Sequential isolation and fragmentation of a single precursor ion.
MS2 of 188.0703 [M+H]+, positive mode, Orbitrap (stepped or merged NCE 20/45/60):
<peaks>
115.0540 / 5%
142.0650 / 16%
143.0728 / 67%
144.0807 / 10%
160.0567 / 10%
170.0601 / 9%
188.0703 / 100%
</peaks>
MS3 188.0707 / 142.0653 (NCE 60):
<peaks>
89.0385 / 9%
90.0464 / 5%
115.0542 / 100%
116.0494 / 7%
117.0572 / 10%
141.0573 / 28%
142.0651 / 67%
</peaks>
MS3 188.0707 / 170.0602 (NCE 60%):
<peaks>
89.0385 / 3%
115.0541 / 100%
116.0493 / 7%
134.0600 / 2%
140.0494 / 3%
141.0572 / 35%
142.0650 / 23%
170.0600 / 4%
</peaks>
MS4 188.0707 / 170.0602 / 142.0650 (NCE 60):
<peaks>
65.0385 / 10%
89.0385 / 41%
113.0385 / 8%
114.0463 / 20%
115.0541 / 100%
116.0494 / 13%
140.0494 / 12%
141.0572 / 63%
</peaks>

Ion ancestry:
C11H10NO2+, minus CH2O2 gives C10H8N+
C11H10NO2+, minus H2O gives C11H8NO+, minus CO gives C10H8N+
- Which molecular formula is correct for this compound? C11H9NO2
- Identify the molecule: 2-(isoquinolin-6-yl)acetic acid
- Proposed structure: O=C(O)Cc1ccc2cnccc2c1
